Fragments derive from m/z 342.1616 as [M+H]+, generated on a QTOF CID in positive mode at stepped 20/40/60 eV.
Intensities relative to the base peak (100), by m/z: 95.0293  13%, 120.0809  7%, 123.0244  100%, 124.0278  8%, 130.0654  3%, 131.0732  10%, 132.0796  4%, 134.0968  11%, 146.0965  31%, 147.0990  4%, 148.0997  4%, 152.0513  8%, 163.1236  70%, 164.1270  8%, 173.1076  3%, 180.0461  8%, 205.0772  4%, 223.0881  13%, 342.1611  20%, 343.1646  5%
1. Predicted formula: C19H20FN3O2
2. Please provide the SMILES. CN1CCN(C(=O)CNC(=O)c2ccccc2F)Cc2ccccc21
